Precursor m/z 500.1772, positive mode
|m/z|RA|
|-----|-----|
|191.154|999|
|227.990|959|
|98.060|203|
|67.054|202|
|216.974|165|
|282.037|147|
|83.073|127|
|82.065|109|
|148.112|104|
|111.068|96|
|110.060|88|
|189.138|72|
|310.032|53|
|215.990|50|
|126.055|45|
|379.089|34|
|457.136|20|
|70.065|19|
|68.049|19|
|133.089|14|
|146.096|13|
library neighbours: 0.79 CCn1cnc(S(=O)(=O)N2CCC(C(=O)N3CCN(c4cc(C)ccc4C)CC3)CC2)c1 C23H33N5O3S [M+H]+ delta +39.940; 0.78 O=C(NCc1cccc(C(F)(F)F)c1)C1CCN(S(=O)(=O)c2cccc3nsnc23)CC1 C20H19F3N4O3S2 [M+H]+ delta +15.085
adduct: [M+H]+
formula: C24H29N5O3S2
precursor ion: C24H30N5O3S2+
fragments: 282.037 C11H12N3O2S2+, 227.990 C7H6N3O2S2+, 191.154 C12H19N2+, 148.112 C10H14N+, 98.060 C5H8NO+, 83.073 C5H9N+, 82.065 C5H8N+, 67.054 C5H7+
smiles: Cc1cccc(N2CCN(C(=O)C3CCN(S(=O)(=O)c4cccc5nsnc45)CC3)CC2)c1C
name: 4-({4-[4-(2,3-DIMETHYLPHENYL)PIPERAZINE-1-CARBONYL]PIPERIDIN-1-YL}SULFONYL)-2,1,3-BENZOTHIADIAZOLE
instrument: Orbitrap ID-X
collision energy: NCE 45
